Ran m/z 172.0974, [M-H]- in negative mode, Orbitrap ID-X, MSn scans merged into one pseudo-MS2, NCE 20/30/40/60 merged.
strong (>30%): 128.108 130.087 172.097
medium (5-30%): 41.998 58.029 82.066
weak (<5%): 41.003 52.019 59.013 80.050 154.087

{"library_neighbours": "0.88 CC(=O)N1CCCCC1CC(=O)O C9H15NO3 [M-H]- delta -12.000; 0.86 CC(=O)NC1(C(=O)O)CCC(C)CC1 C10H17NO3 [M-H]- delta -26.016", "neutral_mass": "173.1052", "candidate_formulas": "C8H15NO3 (-3.0 ppm)", "formula": "C8H15NO3", "fragments": "130.087 C6H12NO2-; 128.108 C7H14NO-; 82.066 C5H8N-; 58.029 C2H4NO-; 41.998 CNO-", "rdbe": "2", "class": "Fatty Acyls / Fatty acids and conjugates", "groups": "carboxylic acid; amide", "name": "6-Acetamidohexanoic acid", "smiles": "CC(=O)NCCCCCC(=O)O"}
